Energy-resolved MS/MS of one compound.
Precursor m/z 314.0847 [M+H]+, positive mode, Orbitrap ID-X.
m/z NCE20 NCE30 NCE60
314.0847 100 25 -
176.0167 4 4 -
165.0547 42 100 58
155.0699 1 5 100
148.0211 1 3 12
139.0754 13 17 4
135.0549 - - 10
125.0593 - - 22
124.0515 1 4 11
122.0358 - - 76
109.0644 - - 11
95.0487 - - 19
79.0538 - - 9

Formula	C17H15NO3S
Smiles	COc1cc(OC)cc(C(=O)Nc2ccc3sccc3c2)c1
